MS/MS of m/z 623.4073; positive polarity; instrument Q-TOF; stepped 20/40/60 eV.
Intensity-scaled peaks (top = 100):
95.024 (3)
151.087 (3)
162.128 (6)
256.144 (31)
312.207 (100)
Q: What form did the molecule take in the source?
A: [2M+H]+
Q: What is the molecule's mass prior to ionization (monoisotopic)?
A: 311.1998
Q: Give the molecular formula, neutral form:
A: C19H25N3O
Q: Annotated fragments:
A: 312.207 C19H26N3O+, 256.144 C15H18N3O+, 162.128 C11H16N+, 95.024 C4H3N2O+
Q: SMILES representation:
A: CC(C)(C)n1cc(C(=O)N2CCC(c3ccccc3)CC2)cn1
